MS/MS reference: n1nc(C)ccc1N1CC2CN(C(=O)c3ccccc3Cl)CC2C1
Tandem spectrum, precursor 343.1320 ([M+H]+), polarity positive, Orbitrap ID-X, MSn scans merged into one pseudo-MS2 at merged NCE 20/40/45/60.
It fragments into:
strong (>30%): 75.0228 [C6H3+] 138.9945 [C7H4ClO+] 139.0055 343.1318 [C18H20ClN4O+]
medium (5-30%): 74.0150 [C6H2+] 84.9838 93.0334 [C6H5O+] 110.9995 [C6H4Cl+] 129.0100 160.0868 [C9H10N3+]
weak (<5%): 50.0151 [C4H2+] 51.0229 [C4H3+] 53.0022 [C3HO+] 65.0385 [C5H5+] 94.0412
